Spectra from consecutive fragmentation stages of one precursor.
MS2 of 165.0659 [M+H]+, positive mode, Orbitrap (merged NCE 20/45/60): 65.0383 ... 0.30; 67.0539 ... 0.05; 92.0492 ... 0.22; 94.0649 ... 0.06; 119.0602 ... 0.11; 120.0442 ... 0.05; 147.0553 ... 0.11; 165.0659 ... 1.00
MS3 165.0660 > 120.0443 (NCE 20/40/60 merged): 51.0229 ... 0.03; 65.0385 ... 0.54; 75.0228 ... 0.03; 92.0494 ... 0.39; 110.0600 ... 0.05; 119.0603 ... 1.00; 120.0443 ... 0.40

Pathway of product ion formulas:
C8H9N2O2+ -(CH3NO)-> C7H6NO+
From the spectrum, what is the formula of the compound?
C8H8N2O2
Structure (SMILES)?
O=C(O)c1cncnc1C1CC1
